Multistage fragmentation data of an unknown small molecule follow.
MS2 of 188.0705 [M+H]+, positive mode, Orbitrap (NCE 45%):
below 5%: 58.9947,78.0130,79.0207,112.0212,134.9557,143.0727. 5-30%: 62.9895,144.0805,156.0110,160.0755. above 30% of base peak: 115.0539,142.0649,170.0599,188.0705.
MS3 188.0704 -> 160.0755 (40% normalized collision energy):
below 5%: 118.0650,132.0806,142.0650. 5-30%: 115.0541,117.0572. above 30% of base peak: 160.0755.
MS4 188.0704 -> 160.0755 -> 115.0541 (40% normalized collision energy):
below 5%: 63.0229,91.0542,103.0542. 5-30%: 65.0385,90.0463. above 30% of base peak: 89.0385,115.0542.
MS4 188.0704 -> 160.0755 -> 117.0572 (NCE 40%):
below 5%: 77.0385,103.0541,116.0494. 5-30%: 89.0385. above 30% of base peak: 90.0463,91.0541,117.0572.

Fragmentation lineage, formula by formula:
C11H10NO2+ -(CO)-> C10H10NO+ -(CH3NO)-> C9H7+
C11H10NO2+ -(CO)-> C10H10NO+ -(C2H3O)-> C8H7N+
Molecular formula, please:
C11H9NO2
What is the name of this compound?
4-methylquinoline-3-carboxylic acid
Give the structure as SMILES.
Cc1c(C(=O)O)cnc2ccccc12
